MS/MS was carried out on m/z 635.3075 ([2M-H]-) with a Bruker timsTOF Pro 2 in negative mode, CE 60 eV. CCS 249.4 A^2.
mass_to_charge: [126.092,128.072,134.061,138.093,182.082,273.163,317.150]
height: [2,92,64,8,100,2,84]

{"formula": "C17H22N2O4", "smiles": "Cc1ccccc1C(=O)NCCC(=O)N1CCC(C(=O)O)CC1"}
